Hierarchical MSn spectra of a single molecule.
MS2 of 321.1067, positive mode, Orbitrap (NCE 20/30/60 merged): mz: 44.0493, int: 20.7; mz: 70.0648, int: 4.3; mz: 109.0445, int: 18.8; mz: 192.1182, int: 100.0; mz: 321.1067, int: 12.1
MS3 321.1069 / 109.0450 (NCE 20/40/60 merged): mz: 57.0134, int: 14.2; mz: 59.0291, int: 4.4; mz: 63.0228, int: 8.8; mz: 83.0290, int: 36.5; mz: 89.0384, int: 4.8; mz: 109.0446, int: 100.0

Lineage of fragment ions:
C16H18FN2O2S+, minus C9H12N2O2S gives C7H6F+
{"adduct": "[M+H]+", "formula": "C16H17FN2O2S", "smiles": "O=C(O)c1csc(CN2CCCC2Cc2ccc(F)cc2)n1"}
